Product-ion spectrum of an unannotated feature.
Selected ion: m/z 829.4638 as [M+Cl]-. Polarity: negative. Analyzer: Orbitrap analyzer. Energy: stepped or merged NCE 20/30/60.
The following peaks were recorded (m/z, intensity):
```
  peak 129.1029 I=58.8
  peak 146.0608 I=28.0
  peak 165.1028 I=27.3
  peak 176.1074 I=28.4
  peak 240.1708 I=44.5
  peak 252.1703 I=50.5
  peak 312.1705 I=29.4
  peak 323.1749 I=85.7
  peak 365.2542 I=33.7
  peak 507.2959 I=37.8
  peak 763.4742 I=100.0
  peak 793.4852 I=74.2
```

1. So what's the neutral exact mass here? 794.4942
2. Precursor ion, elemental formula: C43H66ClN6O8-
3. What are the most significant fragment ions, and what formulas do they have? 793.4852 C43H65N6O8-; 763.4742 C42H63N6O7-; 240.1708 C12H22N3O2-; 176.1074 C11H14NO-; 165.1028 C9H13N2O-; 146.0608 C9H8NO-; 129.1029 C6H13N2O-
4. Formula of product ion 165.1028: C9H13N2O-
5. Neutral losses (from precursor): ClH (hydrogen chloride) to 793.4852
6. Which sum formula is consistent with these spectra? C43H66N6O8
7. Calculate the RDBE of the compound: 14
8. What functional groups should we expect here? ester, amide, alcohol, methoxy, tertiary amine, benzene ring
9. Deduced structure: O=C(NC(CC(C)C)C(=O)NC(CCCCN(CC)CC)C(=O)NC(CO)C(=O)OC)C(C)NC(=O)C(Cc1ccccc1)NC(=O)c1ccc(C(C)(C)C)cc1
